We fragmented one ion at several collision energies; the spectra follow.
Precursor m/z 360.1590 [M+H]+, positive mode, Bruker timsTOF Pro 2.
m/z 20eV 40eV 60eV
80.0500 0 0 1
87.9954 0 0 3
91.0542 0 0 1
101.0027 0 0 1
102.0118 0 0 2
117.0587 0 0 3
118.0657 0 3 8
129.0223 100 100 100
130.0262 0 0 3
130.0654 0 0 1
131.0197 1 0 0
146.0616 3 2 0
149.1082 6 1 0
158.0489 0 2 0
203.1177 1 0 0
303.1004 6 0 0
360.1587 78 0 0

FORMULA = C18H22ClN5O
SMILES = Cn1ncc(Cl)c1CNCC1CC(=O)N(C2CC2)C1c1cccnc1
